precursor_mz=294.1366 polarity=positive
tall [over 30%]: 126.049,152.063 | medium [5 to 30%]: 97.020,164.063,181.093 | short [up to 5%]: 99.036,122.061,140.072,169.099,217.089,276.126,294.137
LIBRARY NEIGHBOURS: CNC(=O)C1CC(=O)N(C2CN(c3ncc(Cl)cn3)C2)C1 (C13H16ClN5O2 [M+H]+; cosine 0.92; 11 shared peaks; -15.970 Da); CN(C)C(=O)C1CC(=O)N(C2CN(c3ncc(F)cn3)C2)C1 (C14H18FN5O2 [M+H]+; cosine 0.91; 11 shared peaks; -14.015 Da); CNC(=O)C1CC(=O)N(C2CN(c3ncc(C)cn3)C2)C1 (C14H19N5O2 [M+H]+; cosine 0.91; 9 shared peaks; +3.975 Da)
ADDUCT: [M+H]+
FORMULA: C13H16FN5O2
PRECURSOR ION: C13H17FN5O2+
NAME: 1-[1-(5-fluoropyrimidin-2-yl)azetidin-3-yl]-N-methyl-5-oxopyrrolidine-3-carboxamide
SMILES: CNC(=O)C1CC(=O)N(C2CN(c3ncc(F)cn3)C2)C1
INSTRUMENT: Bruker timsTOF Pro 2
COLLISION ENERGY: 40 eV
CCS: 157.8
